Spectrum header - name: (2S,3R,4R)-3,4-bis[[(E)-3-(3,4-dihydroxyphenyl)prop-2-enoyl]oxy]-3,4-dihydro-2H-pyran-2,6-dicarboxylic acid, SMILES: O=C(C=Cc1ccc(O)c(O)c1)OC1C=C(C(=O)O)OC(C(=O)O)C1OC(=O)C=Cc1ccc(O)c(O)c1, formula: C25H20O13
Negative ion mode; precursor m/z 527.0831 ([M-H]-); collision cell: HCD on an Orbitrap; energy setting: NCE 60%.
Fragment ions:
Product m/z	norm. int.	assignment
55.0187	5	C3H3O-
69.0344	100
71.0137	13	C3H3O2-
72.9929	5	C2HO3-
79.0188	4	C5H3O-
85.0293	3	C4H5O2-
87.0086	6	C3H3O3-
97.0294	58	C5H5O2-
99.0086	21	C4H3O3-
111.0088	2	C5H3O3-
115.0036	6	C4H3O4-
129.0193	3	C5H5O4-
135.0451	46	C8H7O2-
141.0193	12	C6H5O4-
179.0348	19	C9H7O4-
203.0192	61	C7H7O7-
299.0183	3	C15H7O7-
314.0417	4	C16H10O7-
329.0648	3
